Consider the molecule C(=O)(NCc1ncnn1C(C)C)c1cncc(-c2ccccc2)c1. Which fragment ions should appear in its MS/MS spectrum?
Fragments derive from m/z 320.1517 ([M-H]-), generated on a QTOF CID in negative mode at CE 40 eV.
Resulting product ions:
dominant, over 30% | 83.0618, 154.0655 [C11H8N-], 197.0719 [C12H9N2O-], 278.1040 [C15H12N5O-]
intermediate, 5 to 30% | 68.0259 [C2H2N3-], 95.0364 [C3H3N4-], 98.0363, 110.0720 [C5H8N3-]
Ion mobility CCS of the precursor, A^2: 182.8
